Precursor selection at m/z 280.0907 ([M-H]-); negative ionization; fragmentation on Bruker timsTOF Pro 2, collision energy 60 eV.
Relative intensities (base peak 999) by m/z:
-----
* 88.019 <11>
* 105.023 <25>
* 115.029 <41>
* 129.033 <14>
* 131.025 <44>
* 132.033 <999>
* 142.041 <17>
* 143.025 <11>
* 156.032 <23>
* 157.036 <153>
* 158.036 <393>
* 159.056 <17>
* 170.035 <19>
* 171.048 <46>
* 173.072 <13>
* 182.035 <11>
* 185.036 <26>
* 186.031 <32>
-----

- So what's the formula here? C13H13F2N3O2
- Note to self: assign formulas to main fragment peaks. 186.031 C9H4N3O2-, 158.036 C8H4N3O-, 132.033 C7H4N2O-, 131.025 C7H3N2O-, 115.029 C7H3N2-
- Output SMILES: O=C(c1ccc2[nH]c(=O)[nH]c2c1)N(CC(F)F)C1CC1
- Compound: N-cyclopropyl-N-(2,2-difluoroethyl)-2-oxo-2,3-dihydro-1H-1,3-benzodiazole-5-carboxamide
